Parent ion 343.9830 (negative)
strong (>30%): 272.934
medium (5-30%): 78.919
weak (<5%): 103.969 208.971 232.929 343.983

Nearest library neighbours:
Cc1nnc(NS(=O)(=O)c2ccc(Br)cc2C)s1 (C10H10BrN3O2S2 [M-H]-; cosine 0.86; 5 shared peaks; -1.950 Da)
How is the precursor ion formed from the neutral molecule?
[M-H]-
Composition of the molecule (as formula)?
C10H12BrN5O2S
Functional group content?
sulfonamide; benzene ring; aryl bromide
Write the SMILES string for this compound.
Cc1c(Br)cccc1S(=O)(=O)NCc1nnn(C)n1
MS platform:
Bruker timsTOF Pro 2
Energy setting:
20/40/60 eV combined
CCS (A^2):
161.6
